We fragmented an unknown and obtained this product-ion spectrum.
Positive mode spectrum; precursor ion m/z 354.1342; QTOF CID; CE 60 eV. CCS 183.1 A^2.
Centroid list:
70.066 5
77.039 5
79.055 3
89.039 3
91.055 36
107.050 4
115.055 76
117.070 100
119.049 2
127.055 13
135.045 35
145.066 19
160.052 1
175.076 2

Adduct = [M+H]+
Neutral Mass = 353.1263
Precursor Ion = C20H20NO5+
Fragments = 117.070 C9H9+; 115.055 C9H7+; 91.055 C7H7+
Diagnostic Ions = 91.055 = benzyl/tropylium, 77.039 = phenyl, 70.066 = pyrrolinium (proline/pyrrolidine immonium)
Formula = C20H19NO5
Rdbe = 12
Groups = carboxylic acid; amide; benzene ring; pyrrolidine
Smiles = O=C(O)c1cccc(CC(=O)N2CCCC2c2ccc3c(c2)OCO3)c1
